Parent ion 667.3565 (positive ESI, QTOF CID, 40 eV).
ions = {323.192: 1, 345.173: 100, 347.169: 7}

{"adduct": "[2M+Na]+", "formula": "C16H26N4OS", "fragments": "345.173 C16H26N4NaOS+"}
